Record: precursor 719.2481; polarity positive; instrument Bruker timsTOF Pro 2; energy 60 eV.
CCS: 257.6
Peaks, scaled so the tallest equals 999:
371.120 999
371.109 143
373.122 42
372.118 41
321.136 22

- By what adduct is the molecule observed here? [2M+Na]+
- Mass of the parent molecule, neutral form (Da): 348.1285
- Proposed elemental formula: C18H18F2N2O3
- Calculated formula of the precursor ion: C36H36F4N4NaO6+
- Functional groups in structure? amide; lactam; benzene ring; furan
- Connectivity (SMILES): O=C1NCCCN(C(=O)c2ccc(C(F)F)o2)C1Cc1ccccc1
